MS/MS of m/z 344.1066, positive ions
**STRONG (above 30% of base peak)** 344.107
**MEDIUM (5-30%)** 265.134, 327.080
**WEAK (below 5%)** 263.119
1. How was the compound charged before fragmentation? [M+H]+
2. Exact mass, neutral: 343.0991
3. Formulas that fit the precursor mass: C17H17N3O3S (+0.8 ppm), C10H23ClN5O2PS (-1.6 ppm), C14H21ClF3NOS (+2.6 ppm), C9H21N5O5S2 (+2.7 ppm), C18H10FN7 (+3.4 ppm); 39 CHNOPSFCl formulas within 5 ppm
4. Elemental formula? C17H17N3O3S
5. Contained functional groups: methoxy; sulfonamide; benzene ring; pyridine
6. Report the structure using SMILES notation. COc1ccc2c(-c3ccc(CNS(N)(=O)=O)cc3)ccnc2c1
7. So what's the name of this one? Enpp-1-IN-1
8. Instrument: Orbitrap ID-X
9. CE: 20% (normalized)
